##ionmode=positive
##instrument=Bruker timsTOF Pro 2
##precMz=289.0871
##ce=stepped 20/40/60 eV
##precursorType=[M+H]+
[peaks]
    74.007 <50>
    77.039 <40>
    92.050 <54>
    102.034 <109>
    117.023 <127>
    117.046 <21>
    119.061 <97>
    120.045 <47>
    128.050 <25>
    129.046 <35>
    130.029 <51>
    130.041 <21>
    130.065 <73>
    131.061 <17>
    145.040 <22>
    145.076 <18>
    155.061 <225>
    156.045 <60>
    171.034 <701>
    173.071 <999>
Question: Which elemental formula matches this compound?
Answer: C12H12N6OS
Question: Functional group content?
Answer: amide; nitrile; thioether; benzene ring
Question: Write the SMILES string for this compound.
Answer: Cn1nnnc1SCCC(=O)Nc1ccccc1C#N
